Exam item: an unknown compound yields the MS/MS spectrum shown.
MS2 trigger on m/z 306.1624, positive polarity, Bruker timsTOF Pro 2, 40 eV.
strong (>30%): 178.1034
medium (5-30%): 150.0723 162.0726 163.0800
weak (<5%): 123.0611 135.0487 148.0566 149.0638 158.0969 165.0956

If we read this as [M+H]+, the neutral should be 306.1624 - 1.0073 = 305.1551 Da.
Of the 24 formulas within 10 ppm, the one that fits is C16H20FN3O2 (+3.8 ppm, RDBE 8).
Proposed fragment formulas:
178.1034 C11H13FN+, loss of C5H8N2O2
165.0956 C10H12FN+, loss of C6H9N2O2
163.0800 C10H10FN+, loss of C6H11N2O2
162.0726 C10H9FN+, loss of C6H12N2O2
150.0723 C9H9FN+, loss of C7H12N2O2
Observed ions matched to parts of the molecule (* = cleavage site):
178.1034 *CN1CCCc2c(C)ccc(F)c21
165.0956 *N1CCCc2c(C)ccc(F)c21
163.0800 *N1CCCc2c(C)ccc(F)c21
162.0726 *N1CCCc2c(C)ccc(F)c21
Note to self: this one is Cc1ccc(F)c2c1CCCN2CC(=O)N1CCNC(=O)C1, C16H20FN3O2.
